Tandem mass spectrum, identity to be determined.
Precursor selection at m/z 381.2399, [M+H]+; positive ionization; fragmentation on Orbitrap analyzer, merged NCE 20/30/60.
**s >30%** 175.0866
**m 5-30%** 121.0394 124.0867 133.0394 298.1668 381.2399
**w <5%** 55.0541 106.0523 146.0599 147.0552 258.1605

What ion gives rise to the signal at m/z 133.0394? C7H5N2O+
Formula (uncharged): C21H28N6O
In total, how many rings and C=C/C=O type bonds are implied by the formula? 11
Notes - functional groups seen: amide; aniline nitrogen; pyridine; piperidine
Proposed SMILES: n12c(nnc1C1CCCCN1C(=O)c1ccc(NCC3CC3)nc1)CCCC2
